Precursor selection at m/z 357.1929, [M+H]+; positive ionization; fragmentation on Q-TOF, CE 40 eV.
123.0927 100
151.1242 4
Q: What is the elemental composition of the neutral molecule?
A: C19H24N4O3
Q: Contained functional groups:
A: methoxy, benzene ring, pyrazole
Q: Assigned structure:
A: COc1ccc(-c2noc(C(C)Cc3c(C)nn(C)c3C)n2)cc1OC
